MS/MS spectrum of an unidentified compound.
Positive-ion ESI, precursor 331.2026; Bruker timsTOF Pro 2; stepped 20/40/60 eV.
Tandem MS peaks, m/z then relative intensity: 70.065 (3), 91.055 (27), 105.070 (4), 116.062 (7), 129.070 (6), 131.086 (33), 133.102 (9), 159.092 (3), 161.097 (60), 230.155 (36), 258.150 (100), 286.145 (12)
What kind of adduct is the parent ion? [M+H]+
Formula: C19H26N2O3
Structure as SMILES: C1CCc2ccc(OCC(=O)N3CCCC3C(=O)N(C)C)cc2C1
